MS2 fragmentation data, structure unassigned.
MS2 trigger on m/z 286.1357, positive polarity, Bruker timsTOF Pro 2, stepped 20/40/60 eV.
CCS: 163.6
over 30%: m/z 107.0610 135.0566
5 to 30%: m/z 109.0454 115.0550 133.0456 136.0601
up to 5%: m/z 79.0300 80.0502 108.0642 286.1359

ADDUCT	[M+H]+
FORMULA	C16H16FN3O
SMILES	O=C(CCc1ccncn1)N1CCC1c1ccccc1F
